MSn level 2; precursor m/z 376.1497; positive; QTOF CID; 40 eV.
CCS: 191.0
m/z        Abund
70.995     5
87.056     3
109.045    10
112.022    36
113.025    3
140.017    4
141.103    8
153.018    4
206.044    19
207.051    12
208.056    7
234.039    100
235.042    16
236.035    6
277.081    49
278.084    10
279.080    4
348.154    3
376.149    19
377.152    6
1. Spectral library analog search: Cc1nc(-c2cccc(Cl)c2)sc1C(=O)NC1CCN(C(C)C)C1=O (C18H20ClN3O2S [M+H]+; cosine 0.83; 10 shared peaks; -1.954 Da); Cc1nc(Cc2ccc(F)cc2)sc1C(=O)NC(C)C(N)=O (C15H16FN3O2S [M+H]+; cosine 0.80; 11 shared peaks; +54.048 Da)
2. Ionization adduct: [M+H]+
3. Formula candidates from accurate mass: C19H22FN3O2S (+2.0 ppm), C15H26Cl2F3N3 (-8.4 ppm), C23H22NO2P (+9.6 ppm); 96 CHNOPSFCl formulas within 10 ppm
4. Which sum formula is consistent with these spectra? C19H22FN3O2S
5. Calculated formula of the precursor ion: C19H23FN3O2S+
6. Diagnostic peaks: 109.045 = fluorobenzyl
7. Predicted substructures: amide; lactam; benzene ring; piperazine; thiazole; aryl fluoride
8. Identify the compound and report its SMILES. CCCC1C(=O)NCCN1C(=O)c1sc(Cc2ccc(F)cc2)nc1C
